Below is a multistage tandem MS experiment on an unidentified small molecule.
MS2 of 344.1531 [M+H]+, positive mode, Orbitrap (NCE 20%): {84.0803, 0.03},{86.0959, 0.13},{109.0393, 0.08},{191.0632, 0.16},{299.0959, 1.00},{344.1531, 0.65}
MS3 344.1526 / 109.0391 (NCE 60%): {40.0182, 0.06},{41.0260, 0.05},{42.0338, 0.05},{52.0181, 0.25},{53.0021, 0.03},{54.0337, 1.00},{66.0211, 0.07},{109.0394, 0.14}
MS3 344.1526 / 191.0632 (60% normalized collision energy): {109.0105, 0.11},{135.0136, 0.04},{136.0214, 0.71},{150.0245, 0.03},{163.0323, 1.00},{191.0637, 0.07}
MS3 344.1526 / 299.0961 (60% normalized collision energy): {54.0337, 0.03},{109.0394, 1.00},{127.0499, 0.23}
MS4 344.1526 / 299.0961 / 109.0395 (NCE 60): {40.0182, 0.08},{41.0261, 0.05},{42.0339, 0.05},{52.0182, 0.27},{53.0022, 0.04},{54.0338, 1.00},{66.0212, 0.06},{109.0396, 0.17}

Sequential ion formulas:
C17H22N5OS+, minus C12H17N3S gives C5H5N2O+
C17H22N5OS+, minus C7H11N3O gives C10H11N2S+
C17H22N5OS+, minus C2H7N gives C15H15N4OS+, minus C10H10N2S gives C5H5N2O+
1. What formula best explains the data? C17H21N5OS
2. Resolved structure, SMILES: CN(C)CCCN(C(=O)c1ccn(C)n1)c1nc2ccccc2s1
